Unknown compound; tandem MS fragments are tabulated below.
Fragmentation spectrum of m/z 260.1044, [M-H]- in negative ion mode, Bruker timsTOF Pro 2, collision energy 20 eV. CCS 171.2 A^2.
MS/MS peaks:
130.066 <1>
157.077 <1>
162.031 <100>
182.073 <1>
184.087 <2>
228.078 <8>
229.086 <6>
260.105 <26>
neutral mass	261.1113
precursor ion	C13H14N3O3-
fragments	229.086 C12H11N3O2-; 228.078 C12H10N3O2-; 162.031 C7H4N3O2-
formula	C13H15N3O3
groups	methoxy; pyridine
smiles	COCC(C)=CCn1c(-c2ccncc2)noc1=O
